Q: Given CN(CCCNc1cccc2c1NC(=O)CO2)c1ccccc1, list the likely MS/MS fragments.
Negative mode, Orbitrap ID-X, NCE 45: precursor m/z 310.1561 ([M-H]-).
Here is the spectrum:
m/z 106.065,100 117.045,3 133.040,16 135.055,9 161.035,9 161.071,5 162.042,57 163.050,24 175.050,2 175.086,3 310.154,7
